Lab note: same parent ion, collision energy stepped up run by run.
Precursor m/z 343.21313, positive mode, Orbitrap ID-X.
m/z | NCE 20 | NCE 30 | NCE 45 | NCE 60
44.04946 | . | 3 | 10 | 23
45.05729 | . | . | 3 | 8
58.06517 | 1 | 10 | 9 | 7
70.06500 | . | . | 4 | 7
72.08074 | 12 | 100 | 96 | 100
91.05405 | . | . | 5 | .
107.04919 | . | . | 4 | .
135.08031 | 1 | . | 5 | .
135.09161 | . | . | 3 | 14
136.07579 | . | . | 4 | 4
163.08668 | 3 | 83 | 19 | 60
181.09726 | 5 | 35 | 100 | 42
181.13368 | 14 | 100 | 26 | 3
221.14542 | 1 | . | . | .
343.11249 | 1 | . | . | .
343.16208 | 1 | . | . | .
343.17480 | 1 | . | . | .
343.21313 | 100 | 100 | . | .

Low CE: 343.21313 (C19H27N4O2+) most intense. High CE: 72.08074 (C4H10N+) most intense.
adduct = [M+H]+
fragments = 181.13368 C10H17N2O+, 163.08668 C9H11N2O+, 135.09161 C8H11N2+, 72.08074 C4H10N+, 44.04946 C2H6N+
formula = C19H26N4O2
smiles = c12c(C(=O)Nc3ccc(OCCN(C)C)cc3)n[nH]c1CCCCC2
